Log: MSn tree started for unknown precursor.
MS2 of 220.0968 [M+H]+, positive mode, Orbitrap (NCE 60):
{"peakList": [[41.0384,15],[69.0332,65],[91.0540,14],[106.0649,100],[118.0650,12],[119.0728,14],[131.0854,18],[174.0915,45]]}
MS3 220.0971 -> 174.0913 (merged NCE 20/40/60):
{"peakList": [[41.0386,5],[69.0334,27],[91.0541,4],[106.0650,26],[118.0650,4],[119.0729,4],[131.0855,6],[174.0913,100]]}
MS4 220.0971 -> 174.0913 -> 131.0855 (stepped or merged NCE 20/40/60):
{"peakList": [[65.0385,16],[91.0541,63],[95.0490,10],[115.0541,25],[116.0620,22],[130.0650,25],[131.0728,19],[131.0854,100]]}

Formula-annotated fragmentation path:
C12H14NO3+ -(CH2O2)-> C11H12NO+ -(CHNO)-> C10H11+
Which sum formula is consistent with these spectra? C12H13NO3
Deduced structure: O=C(O)Cc1ccc(N2CCCC2=O)cc1
